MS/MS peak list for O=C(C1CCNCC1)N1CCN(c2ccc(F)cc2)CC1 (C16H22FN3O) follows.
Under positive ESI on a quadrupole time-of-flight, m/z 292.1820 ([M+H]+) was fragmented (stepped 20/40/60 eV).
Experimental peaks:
strong (>30%): 112.076 181.114 292.182
medium (5-30%): 84.081 94.065 138.072
CCS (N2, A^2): 176.0
